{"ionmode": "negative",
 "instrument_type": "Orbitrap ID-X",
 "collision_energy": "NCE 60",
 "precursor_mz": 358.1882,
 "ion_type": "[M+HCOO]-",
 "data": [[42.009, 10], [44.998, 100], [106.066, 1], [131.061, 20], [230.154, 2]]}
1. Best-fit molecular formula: C17H23N5O
2. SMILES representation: Cc1ccc(-n2nnnc2CNC(=O)CCC2CCCC2)cc1
